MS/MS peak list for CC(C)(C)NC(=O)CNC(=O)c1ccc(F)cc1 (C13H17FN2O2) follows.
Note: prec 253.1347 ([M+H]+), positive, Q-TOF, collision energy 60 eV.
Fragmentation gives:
>30%: 95.0297 [C6H4F+] 123.0244 [C7H4FO+] | 5-30%: 75.0231 [C6H3+] 74.0155 [C6H2+]
